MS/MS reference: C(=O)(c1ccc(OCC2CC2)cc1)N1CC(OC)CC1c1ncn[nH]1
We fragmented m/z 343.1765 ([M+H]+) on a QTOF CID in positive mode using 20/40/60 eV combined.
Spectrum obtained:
(121.029, 100)
(175.076, 60)
(343.177, 14)
(93.034, 9)
CCS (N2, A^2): 188.0
